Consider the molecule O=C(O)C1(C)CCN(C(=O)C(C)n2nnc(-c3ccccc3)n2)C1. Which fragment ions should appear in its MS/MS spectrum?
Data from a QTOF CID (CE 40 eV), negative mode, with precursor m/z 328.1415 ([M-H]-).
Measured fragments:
#Mass	Intensity
89.0389	9
96.0563	5
102.0354	4
109.0771	6
117.0451	100
119.0502	3
120.0447	13
128.0715	93
133.0666	16
135.0559	81
145.0520	67
159.0840	3
172.0762	7
182.0828	13
188.0827	29
272.1299	4
